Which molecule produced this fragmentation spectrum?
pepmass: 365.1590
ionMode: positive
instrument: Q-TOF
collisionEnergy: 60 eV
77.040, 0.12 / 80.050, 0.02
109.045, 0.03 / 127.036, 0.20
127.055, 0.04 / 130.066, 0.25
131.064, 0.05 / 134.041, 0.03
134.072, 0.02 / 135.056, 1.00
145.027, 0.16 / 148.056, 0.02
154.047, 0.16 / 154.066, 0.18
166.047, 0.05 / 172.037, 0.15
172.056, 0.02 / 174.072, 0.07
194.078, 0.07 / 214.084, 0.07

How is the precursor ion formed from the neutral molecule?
[M+H]+
What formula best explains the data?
C18H19F3N4O
Resolved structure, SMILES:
O=C(NC1CCN(c2ccccc2C(F)(F)F)C1)c1n[nH]c2c1CCC2
